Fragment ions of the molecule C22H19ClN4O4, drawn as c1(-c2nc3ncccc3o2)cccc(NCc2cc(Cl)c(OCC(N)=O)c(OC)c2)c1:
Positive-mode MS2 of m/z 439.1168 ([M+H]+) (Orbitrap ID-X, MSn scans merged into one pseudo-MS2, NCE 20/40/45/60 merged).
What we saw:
Large (> 30 %): 211.0740, 184.0630, 225.0896, 439.1160 [C22H20ClN4O4+], 198.0787, 171.0207 [C8H8ClO2+], 394.0949 [C21H17ClN3O3+]. Medium (5–30 %): 212.0819 [C12H10N3O+], 128.0022 [C6H5ClO+], 197.0709 [C12H9N2O+], 65.0259, 93.0208, 155.9970, 183.0553, 155.0602, 53.0021.
